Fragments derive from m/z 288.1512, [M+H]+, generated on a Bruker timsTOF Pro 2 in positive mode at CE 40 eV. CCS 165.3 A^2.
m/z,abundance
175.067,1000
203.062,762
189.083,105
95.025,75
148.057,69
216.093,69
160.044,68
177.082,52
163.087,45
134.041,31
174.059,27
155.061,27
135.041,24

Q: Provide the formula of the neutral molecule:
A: C16H18FN3O
Q: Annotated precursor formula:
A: C16H19FN3O+
Q: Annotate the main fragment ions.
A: 216.093 C12H11FN3+, 203.062 C11H8FN2O+, 175.067 C10H8FN2+
Q: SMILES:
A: Cc1nc2cc(F)cc(C(=O)N(C)CC3CC3)c2nc1C
